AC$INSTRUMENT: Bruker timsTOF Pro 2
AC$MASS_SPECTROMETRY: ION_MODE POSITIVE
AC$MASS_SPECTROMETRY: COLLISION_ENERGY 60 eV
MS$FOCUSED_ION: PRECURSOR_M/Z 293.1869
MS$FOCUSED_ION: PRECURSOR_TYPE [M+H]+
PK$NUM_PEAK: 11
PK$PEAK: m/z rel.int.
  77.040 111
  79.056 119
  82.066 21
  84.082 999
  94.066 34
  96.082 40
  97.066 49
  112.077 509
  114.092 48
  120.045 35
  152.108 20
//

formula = C16H24N2O3
smiles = O=C(C1CC1)N1CCCC(C(=O)NC2CC3CCC2O3)C1
